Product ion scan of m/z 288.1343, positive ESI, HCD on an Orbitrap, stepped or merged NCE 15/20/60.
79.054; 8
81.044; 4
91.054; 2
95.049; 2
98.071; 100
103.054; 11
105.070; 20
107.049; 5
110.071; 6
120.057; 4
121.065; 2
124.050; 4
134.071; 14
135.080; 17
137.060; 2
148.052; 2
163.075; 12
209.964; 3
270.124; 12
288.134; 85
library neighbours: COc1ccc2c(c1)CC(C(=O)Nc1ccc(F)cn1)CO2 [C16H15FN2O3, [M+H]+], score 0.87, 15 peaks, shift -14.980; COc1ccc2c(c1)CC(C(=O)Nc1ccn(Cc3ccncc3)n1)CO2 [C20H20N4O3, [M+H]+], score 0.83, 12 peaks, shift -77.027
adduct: [M+H]+
neutral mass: 287.1270
formula: C15H17N3O3
fragments: 135.080 C9H11O+; 105.070 C8H9+; 98.071 C4H8N3+
smiles: COc1ccc2c(c1)CC(C(=O)Nc1cc(C)[nH]n1)CO2
